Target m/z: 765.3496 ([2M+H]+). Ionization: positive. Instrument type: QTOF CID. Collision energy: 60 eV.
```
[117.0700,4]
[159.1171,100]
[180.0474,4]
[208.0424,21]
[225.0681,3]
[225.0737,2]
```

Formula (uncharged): C22H26N2O2S
Ring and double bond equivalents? 11
Tentative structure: C1CCc2ccc(C(C)NC(=O)CSc3ccc(NC(C)=O)cc3)cc2C1
Name: 2-[(4-acetamidophenyl)sulfanyl]-N-[1-(5,6,7,8-tetrahydronaphthalen-2-yl)ethyl]acetamide
